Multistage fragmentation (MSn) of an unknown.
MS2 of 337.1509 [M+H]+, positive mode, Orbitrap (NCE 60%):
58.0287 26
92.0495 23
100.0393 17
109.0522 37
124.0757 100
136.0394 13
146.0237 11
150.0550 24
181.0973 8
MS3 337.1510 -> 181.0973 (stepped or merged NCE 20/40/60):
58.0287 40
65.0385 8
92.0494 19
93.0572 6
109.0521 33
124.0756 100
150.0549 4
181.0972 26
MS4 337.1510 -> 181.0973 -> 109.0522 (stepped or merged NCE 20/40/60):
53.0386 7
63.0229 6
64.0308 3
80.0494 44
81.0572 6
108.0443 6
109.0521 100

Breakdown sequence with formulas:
C15H21N4O5+ -(C6H8N2O3)-> C9H13N2O2+
Question: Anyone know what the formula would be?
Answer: C15H20N4O5
Question: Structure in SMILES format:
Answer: CNC(=O)c1ccc(OC)c(NC(=O)CNC(=O)CNC(C)=O)c1
